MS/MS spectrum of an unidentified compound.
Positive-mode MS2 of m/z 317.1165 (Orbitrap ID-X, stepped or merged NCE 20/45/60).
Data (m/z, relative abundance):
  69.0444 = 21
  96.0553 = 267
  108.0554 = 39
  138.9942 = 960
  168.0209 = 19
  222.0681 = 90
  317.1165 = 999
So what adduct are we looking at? [M+H]+
Neutral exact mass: 316.1091
Molecular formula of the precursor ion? C16H18ClN4O+
MS2 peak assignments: 222.0681 C12H13ClNO+; 138.9942 C7H4ClO+; 108.0554 C5H6N3+; 96.0553 C4H6N3+
m/z 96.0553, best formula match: C4H6N3+
What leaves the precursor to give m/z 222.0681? C4H5N3
Formula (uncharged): C16H17ClN4O
Equivalents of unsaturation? 10
Annotated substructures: amide, aniline nitrogen, benzene ring, piperidine, pyrimidine, aryl chloride
Structural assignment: O=C(c1ccccc1Cl)N1CCC(Nc2ccncn2)CC1
